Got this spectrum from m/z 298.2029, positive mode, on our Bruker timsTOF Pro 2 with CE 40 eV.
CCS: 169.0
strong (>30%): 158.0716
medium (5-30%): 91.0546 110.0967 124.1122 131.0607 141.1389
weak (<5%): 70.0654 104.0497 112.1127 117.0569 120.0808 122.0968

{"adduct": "[M+H]+", "neutral_mass": "297.1953", "candidate_formulas": "C17H23N5 (+0.9 ppm), C14H24FN5O (-2.9 ppm), C11H28ClN5O2 (+8.3 ppm); 12 CHNOPSFCl formulas within 10 ppm", "formula": "C17H23N5", "fragments": "158.0716 C9H8N3+, 110.0967 C7H12N+, 91.0546 C7H7+", "smiles": "c1ccc(C(NCC2CCN(C3CC3)C2)c2nnc[nH]2)cc1"}
